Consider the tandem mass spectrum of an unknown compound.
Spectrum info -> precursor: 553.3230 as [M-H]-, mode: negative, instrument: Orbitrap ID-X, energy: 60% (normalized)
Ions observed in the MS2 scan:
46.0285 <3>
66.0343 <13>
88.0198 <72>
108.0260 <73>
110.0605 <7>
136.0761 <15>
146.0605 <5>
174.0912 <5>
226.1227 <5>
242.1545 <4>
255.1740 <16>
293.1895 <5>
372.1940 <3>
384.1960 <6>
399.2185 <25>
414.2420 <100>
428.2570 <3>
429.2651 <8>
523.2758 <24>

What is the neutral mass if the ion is [M-H]-? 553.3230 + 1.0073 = 554.3303 Da.
Candidates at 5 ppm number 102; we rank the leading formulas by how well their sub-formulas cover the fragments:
C27H45F2N6O2P -1.2 ppm, 99%
C28H45ClF2N6O -1.6 ppm, 99%
C33H44F2N2O3 -3.1 ppm, 99%
C26H41F3N8O2 -0.3 ppm, 92%
Fragment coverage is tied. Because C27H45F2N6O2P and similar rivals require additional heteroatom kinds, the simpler C33H44F2N2O3 is chosen (-3.1 ppm; RDBE 12).
The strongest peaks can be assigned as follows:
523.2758 C31H37F2N2O3-, loss of C2H6
414.2420 C28H32NO2-, loss of C5H11F2NO
399.2185 C27H29NO2-, loss of C6H14F2NO
255.1740 C18H23O-, loss of C15H20F2N2O2
174.0912 C11H12NO-, loss of C22H31F2NO2
146.0605 C9H8NO-, loss of C24H35F2NO2
136.0761 C8H10NO-, loss of C25H33F2NO2
Parts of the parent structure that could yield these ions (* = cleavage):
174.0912 *CC1C(*)(C)C=C(C#N)C(=O)C1(C)C
The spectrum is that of Omaveloxolone, C33H44F2N2O3, SMILES CC1(C)CCC2(NC(=O)C(C)(F)F)CCC3(C)C(C(=O)C=C4C5(C)C=C(C#N)C(=O)C(C)(C)C5CCC43C)C2C1.
